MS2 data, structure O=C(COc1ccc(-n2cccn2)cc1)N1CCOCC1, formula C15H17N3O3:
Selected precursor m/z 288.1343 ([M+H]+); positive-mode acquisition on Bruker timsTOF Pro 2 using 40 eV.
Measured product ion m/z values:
strong (>30%): 100.0760 131.0607 145.0764 160.0632 173.0712
medium (5-30%): 72.0447 86.0605 88.0761 116.0500 118.0636 132.0668 133.0525 143.0606 146.0606 159.0556 201.0662
